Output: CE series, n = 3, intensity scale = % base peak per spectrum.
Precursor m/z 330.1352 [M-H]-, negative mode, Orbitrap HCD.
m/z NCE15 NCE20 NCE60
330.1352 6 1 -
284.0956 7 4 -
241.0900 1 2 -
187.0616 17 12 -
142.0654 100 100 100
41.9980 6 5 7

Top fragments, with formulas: 187.0616 C9H7N4O-; 142.0654 C10H8N-. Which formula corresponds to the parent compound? C19H17N5O. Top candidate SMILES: O=C(NCCc1nnc2ccccn12)Nc1cccc2ccccc12.
